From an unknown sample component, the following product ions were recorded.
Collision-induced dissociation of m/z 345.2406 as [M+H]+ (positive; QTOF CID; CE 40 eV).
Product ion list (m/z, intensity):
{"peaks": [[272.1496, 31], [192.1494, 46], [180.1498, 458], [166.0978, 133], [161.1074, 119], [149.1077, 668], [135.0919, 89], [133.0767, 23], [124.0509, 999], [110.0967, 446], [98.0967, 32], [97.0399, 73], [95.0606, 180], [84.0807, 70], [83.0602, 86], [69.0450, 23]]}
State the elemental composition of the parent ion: C18H29N6O+. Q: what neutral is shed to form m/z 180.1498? C8H11N3O. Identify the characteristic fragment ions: 84.0807 = tetrahydropyridinium (piperidine type). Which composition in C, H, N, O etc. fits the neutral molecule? C18H28N6O. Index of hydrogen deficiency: 8. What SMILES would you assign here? CC(C)Oc1nccnc1NCC1CCCN(C)C1c1ccnn1C.
